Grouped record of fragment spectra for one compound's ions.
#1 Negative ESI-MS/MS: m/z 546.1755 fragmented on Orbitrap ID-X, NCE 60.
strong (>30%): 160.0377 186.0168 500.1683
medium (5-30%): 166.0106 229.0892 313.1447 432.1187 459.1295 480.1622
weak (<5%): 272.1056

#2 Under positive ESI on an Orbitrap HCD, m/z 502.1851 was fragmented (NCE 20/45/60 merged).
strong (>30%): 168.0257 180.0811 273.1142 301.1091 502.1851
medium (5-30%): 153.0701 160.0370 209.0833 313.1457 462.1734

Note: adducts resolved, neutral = 501.1773 from 546.1755 as [M+HCOO]-, 501.1778 from 502.1851 as [M+H]+.
{"formula": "C28H22F3N5O", "fragments": "from the [M+HCOO]- precursor, 500.1683 C28H21F3N5O-, 313.1447 C20H17N4-, 186.0168 C8H3F3NO-, 166.0106 C8H2F2NO-, 160.0377 C7H5F3N-", "smiles": "Cc1ccc(C(=O)Nc2cccc(C(F)(F)F)c2)cc1-c1ccc2c(-c3cnn(C4CC4)c3)n[nH]c2c1", "name": "FGFR1/DDR2 inhibitor 1"}
